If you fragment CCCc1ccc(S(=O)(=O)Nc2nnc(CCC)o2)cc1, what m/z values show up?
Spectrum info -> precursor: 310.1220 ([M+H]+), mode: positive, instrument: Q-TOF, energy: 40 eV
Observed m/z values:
strong (>30%): 91.055 [C7H7+] 119.086 [C9H11+]
medium (5-30%): 117.071 [C9H9+] 147.092
weak (<5%): 103.055 [C8H7+] 104.062 [C8H8+] 79.055 [C6H7+] 77.039 [C6H5+]
Collision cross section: 176.2
